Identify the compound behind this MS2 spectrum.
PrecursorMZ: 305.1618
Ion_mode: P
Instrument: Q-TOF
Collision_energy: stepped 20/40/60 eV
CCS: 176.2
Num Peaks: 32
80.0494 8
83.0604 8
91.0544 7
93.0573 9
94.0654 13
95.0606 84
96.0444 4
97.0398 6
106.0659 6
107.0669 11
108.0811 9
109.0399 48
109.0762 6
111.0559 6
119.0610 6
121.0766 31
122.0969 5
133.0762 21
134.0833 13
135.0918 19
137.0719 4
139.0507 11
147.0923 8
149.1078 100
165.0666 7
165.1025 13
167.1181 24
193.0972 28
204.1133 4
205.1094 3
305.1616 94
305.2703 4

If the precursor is [M+H]+, then M = 305.1618 - 1.0073 = 304.1545 Da.
Accurate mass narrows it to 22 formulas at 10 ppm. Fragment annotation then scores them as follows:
C15H20N4O3 +3.2 ppm, 98%
C9H21N8O2P +6.6 ppm, 98%
C10H18F2N8O -8.7 ppm, 96%
Equal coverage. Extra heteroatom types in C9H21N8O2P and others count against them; C15H20N4O3 stands (+3.2 ppm, RDBE 8).
Reading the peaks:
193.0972 C10H13N2O2+, loss of C5H8N2O
167.1181 C9H15N2O+, loss of C6H6N2O2
149.1078 C9H13N2+, loss of C6H8N2O3
133.0762 C8H9N2+, loss of C7H12N2O3
121.0766 C7H9N2+, loss of C8H12N2O3
109.0399 C5H5N2O+, loss of C10H16N2O2
95.0606 C5H7N2+, loss of C10H14N2O3
These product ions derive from Cn1cc(C2OCCCC2C(=O)Nc2c(C)noc2C)cn1, molecular formula C15H20N4O3.
